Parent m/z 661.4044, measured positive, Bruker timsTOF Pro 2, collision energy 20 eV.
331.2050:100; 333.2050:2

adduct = [2M+H]+
neutral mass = 330.1977
formula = C16H30N2O3S
fragments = 331.2050 C16H31N2O3S+
